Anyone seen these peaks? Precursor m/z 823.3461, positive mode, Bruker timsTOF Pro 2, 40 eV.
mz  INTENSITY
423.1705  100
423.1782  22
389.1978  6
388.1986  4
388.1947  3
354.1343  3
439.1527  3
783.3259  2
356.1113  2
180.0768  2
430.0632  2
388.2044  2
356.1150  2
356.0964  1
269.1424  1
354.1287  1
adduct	[2M+Na]+
neutral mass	400.1798
formula	C22H25FN2O4
precursor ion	C44H50F2N4NaO8+
smiles	COc1cc(C(=O)N2CCN(C(=O)Cc3ccc(F)cc3)CC2)cc(OC)c1C
